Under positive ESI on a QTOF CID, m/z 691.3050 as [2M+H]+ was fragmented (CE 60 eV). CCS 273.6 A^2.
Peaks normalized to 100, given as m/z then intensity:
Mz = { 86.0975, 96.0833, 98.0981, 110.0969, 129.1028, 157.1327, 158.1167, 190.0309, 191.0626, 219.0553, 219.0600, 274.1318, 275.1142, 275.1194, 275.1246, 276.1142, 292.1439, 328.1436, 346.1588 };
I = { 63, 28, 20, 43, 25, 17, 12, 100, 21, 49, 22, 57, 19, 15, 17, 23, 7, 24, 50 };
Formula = C18H20FN3O3
Smiles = O=C1CCN(C(=O)c2cc3cc(F)ccc3nc2O)CCCCCN1
